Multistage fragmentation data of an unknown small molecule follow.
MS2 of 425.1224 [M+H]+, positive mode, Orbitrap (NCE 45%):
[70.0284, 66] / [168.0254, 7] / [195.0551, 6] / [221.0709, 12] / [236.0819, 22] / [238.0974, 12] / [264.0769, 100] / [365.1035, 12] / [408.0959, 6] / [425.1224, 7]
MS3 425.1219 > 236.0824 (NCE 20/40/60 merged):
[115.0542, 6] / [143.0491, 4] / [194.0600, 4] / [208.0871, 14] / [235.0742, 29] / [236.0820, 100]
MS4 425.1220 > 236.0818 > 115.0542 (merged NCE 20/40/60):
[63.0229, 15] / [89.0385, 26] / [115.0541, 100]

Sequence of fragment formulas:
C22H16F3N4O2+ -(C8H6F3NO)-> C14H10N3O+ -(C5H3N3O)-> C9H7+
Which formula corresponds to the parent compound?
C22H15F3N4O2
SMILES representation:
Nc1nccc(Oc2ccc3c(C(=O)Nc4cccc(C(F)(F)F)c4)cccc3c2)n1
